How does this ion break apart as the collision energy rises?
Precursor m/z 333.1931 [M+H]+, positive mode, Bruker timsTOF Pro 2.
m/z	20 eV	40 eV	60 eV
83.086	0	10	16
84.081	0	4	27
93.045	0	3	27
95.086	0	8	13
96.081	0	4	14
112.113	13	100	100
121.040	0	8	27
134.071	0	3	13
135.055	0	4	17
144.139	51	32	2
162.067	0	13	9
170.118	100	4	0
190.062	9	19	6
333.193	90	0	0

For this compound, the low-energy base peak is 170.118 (C9H16NO2+) and the high-energy base peak is 112.113 (C7H14N+).
{"formula": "C17H24N4O3", "smiles": "COCC1(C)CCN(C(=O)Nc2cn(C)nc2-c2ccco2)CC1"}
